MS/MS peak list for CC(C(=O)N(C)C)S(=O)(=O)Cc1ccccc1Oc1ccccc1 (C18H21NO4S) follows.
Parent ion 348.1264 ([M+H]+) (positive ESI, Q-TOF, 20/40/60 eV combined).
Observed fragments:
77.0388, 8 = C6H5+; 115.0549, 5; 127.0550, 3; 128.0625, 3; 129.0703, 4; 141.0708, 2 = C11H9+; 153.0708, 11 = C12H9+; 154.0775, 7 = C12H10+; 155.0863, 36 = C12H11+; 165.0706, 20 = C13H9+; 168.0580, 3 = C12H8O+; 181.0652, 5 = C13H9O+; 183.0813, 100 = C13H11O+
Collision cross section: 173.8
